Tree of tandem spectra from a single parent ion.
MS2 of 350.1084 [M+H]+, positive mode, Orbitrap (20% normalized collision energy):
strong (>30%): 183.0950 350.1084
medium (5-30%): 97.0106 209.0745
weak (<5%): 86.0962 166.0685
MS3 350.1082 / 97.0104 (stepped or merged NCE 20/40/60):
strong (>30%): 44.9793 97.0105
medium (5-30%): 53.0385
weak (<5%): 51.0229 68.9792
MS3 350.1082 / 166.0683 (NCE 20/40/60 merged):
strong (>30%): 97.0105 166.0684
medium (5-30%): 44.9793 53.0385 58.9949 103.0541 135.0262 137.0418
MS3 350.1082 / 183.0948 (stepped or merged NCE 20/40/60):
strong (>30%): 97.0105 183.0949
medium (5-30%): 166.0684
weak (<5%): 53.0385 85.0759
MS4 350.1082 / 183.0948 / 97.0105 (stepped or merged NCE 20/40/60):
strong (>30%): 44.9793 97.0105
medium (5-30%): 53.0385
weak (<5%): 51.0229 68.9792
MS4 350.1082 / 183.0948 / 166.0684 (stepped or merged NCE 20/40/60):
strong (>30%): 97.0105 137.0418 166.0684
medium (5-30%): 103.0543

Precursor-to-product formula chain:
C17H21ClN3OS+, minus C12H16ClN3O gives C5H5S+
C17H21ClN3OS+, minus C8H9ClN2O gives C9H12NS+
C17H21ClN3OS+, minus C8H6ClNO gives C9H15N2S+, minus C4H10N2 gives C5H5S+
C17H21ClN3OS+, minus C8H6ClNO gives C9H15N2S+, minus H3N gives C9H12NS+
Q: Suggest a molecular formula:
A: C17H20ClN3OS
Q: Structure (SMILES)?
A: O=C(NCc1ccc(Cl)cc1)NC1CCN(Cc2ccsc2)C1
